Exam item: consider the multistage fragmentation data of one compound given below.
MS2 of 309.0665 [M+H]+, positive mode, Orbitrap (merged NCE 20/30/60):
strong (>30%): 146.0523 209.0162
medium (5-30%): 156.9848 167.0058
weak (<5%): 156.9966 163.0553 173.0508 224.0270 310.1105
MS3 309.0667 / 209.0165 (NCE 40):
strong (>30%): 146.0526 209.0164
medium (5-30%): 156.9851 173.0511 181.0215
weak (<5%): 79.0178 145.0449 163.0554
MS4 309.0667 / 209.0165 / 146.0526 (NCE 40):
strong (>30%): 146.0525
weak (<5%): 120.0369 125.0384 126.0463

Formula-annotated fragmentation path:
C12H11ClFN6O+, minus CH4N6 gives C11H7ClFO+, minus CClO gives C10H7F+
Q: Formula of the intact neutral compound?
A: C12H10ClFN6O
Q: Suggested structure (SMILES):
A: Nc1nnnn1NCc1ccc(-c2ccc(F)c(Cl)c2)o1
